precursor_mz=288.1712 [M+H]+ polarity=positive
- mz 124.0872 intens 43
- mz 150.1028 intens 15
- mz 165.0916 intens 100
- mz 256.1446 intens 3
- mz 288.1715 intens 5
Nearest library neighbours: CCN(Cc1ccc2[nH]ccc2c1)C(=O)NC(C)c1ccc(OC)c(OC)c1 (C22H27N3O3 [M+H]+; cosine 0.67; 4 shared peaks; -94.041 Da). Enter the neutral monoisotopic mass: 287.1634. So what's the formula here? C16H21N3O2. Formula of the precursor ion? C16H22N3O2+. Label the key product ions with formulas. 165.0916 C10H13O2+; 150.1028 C8H12N3+; 124.0872 C6H10N3+. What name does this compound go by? N-[1-(3,4-dimethoxyphenyl)ethyl]-4,6-dimethylpyrimidin-2-amine. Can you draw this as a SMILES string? COc1ccc(C(C)Nc2nc(C)cc(C)n2)cc1OC. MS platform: Bruker timsTOF Pro 2. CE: 20 eV. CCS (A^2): 167.7.
